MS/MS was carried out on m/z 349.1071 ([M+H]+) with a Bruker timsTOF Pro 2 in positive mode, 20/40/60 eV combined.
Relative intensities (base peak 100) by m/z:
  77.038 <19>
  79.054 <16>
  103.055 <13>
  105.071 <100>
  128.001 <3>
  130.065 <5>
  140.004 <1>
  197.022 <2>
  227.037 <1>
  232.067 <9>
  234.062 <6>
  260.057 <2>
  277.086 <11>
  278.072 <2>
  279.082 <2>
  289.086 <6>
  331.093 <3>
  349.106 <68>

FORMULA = C16H17ClN4O3
GROUPS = carboxylic acid, amide, aniline nitrogen, benzene ring, pyrimidine, aryl chloride
SMILES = O=C(O)CCNC(=O)c1nc(NCCc2ccccc2)ncc1Cl
